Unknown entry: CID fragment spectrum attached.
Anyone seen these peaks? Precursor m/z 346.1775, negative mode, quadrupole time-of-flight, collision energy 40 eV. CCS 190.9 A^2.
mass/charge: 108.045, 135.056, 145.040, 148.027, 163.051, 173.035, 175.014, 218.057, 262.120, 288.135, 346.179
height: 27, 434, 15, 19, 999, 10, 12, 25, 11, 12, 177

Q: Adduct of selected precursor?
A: [M-H]-
Q: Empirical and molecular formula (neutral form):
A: C18H25N3O4
Q: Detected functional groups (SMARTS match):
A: amide, secondary amine, benzene ring
Q: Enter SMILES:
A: CC(C)C(NC1CCOCC1)C(=O)Nc1ccc2oc(=O)n(C)c2c1
